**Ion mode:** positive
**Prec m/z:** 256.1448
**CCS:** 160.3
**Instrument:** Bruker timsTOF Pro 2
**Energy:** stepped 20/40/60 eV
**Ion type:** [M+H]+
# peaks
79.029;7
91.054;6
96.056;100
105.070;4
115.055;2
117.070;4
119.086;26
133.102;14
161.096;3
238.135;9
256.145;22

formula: C15H17N3O
groups: amide; benzene ring
smiles: Cc1cc(C)cc(CCC(=O)Nc2cnccn2)c1
